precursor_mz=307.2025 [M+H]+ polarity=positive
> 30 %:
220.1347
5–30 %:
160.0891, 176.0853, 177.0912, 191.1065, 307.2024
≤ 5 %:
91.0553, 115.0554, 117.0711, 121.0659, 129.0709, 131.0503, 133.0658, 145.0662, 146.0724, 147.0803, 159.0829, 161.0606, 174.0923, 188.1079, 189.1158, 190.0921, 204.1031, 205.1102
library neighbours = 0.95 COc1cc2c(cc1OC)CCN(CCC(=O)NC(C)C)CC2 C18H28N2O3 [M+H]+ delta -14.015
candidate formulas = C17H26N2O3 (+2.9 ppm), C11H27N6O2P (+6.2 ppm), C10H23FN8O2 (+7.9 ppm); 14 CHNOPSFCl formulas within 10 ppm
formula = C17H26N2O3
smiles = CCNC(=O)CCN1CCc2cc(OC)c(OC)cc2CC1
instrument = Bruker timsTOF Pro 2
collision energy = stepped 20/40/60 eV
ccs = 178.8
